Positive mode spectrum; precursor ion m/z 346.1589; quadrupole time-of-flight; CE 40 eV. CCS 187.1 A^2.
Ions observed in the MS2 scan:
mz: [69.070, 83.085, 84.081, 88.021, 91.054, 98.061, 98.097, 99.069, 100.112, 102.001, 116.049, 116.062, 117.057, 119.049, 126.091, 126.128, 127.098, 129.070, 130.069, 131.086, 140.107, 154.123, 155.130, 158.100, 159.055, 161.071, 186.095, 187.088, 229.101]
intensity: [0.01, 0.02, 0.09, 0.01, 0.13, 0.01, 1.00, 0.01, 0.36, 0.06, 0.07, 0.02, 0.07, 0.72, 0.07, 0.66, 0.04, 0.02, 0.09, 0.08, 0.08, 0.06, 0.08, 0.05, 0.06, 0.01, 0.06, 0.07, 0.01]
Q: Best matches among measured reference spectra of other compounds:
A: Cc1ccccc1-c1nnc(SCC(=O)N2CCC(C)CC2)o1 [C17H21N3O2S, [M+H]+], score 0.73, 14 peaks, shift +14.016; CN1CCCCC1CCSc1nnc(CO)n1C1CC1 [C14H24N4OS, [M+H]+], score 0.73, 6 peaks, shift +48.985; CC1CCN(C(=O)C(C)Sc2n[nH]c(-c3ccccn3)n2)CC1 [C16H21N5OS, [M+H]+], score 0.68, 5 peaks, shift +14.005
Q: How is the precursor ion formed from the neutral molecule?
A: [M+H]+
Q: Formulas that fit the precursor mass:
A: C26H19N (-0.4 ppm), C18H23N3O2S (+1.5 ppm), C15H21F6NO (-3.2 ppm); 58 CHNOPSFCl formulas within 10 ppm
Q: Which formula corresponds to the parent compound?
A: C18H23N3O2S
Q: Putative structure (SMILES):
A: Cc1ccccc1-c1nnc(SC(C)C(=O)N2CCC(C)CC2)o1
